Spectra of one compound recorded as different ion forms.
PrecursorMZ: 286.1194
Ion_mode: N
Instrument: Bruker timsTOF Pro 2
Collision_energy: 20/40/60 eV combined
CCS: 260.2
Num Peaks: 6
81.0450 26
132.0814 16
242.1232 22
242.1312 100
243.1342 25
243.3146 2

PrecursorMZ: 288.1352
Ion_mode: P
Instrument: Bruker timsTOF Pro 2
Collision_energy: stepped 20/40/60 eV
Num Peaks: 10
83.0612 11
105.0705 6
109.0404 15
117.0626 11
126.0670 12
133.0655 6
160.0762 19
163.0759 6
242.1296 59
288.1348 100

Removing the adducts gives 287.1267 from 286.1194 as [M-H]-, 287.1279 from 288.1352 as [M+H]+.
Question: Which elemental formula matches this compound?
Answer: C15H17N3O3
Question: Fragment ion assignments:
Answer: from the [M-H]- precursor, 242.1312 C14H16N3O-, 132.0814 C9H10N-, 81.0450 C4H5N2-
Question: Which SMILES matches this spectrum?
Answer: Cc1cccc(C(NC(=O)c2ccnn2C)C(=O)O)c1C
